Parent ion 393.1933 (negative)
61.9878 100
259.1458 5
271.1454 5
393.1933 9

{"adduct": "[M-H]-", "neutral_mass": "394.2005", "formula": "C22H26N4O3", "fragments": "271.1454 C16H19N2O2-, 259.1458 C15H19N2O2-", "instrument": "Orbitrap ID-X", "collision_energy": "NCE 20"}
